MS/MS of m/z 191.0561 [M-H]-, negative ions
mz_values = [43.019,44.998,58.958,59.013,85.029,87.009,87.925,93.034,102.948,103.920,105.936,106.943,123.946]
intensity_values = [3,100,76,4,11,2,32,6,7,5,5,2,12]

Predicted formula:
C7H12O6
Precursor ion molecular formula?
C7H11O6-
Calc. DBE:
2
Which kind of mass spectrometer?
Orbitrap ID-X
Collision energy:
NCE 60%
